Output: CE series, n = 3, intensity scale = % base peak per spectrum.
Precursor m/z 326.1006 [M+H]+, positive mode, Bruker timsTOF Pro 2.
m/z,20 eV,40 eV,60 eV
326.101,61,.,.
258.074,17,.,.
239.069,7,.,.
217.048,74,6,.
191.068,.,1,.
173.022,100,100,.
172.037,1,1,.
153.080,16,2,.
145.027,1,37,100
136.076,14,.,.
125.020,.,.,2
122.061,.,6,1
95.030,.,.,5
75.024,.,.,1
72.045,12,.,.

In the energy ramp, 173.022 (C8H4F3O+) starts as the base peak and 145.027 (C7H4F3+) ends as it.
{"formula": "C16H14F3NO3", "smiles": "O=C(c1cccc(C(F)(F)F)c1)N1CCOC(c2ccco2)C1"}
